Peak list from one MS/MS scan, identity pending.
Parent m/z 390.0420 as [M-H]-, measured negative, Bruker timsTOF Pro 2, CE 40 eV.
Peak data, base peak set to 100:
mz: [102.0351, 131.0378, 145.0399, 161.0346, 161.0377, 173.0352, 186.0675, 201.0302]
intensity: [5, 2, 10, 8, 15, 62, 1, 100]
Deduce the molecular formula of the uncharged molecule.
C18H15Cl2N3O3
Output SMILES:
CN(Cc1ccc(Cl)c(Cl)c1)C(=O)Cn1c(=O)[nH]c(=O)c2ccccc21
